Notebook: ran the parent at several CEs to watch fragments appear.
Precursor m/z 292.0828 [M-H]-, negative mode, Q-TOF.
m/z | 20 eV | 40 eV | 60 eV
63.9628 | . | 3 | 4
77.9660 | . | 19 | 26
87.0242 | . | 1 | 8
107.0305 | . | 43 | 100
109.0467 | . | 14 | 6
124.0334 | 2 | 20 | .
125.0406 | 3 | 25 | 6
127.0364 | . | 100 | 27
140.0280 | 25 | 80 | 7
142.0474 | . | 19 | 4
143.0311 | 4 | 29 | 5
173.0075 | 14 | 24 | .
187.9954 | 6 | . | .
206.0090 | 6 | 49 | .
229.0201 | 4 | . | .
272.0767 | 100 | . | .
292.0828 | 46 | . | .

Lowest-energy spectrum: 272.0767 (C12H15FNO3S-) on top. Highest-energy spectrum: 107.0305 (C7H4F-) on top.
- Major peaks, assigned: 272.0767 C12H15FNO3S-, 206.0090 C7H6F2NO2S-, 173.0075 C7H6FO2S-, 127.0364 C7H5F2-, 107.0305 C7H4F-, 77.9660 NO2S-
- Composition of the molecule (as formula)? C12H17F2NO3S
- Name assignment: 2,5-difluoro-N-[(2S)-1-hydroxy-3-methylbutan-2-yl]-4-methylbenzene-1-sulfonamide
- Give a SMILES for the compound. Cc1cc(F)c(S(=O)(=O)NC(CO)C(C)C)cc1F
